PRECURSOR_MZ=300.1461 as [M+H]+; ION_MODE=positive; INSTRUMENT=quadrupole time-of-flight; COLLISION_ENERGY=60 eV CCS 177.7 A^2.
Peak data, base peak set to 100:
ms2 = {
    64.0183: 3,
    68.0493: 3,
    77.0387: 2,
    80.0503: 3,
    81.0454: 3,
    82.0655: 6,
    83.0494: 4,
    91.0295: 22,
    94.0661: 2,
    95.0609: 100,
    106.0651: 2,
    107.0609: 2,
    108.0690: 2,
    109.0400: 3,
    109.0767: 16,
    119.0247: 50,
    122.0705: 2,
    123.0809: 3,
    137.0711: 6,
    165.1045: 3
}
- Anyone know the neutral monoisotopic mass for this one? 299.1382
- Which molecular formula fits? C15H17N5O2
- What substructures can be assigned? amide, nitrile, pyrazole
- Structure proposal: Cn1cc(C2OCCCC2NC(=O)c2c[nH]c(C#N)c2)cn1
